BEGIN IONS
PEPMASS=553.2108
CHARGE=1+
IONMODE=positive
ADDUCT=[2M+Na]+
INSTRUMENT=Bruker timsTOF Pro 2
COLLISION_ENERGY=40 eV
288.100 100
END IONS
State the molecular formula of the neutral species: C14H16FNO3
Which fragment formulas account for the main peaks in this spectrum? 288.100 C14H16FNNaO3+
